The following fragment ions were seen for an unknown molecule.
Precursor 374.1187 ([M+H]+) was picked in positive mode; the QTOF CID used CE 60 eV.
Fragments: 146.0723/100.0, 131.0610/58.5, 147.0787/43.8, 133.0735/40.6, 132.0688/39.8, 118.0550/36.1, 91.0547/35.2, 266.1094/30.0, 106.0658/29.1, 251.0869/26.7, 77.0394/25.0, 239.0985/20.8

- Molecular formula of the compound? C18H17ClFN5O
- Which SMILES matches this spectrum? Cc1ccc(-n2nnnc2N2CCOC(c3ccc(F)cc3Cl)C2)cc1
- What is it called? 2-(2-chloro-4-fluorophenyl)-4-[1-(4-methylphenyl)-1H-1,2,3,4-tetrazol-5-yl]morpholine
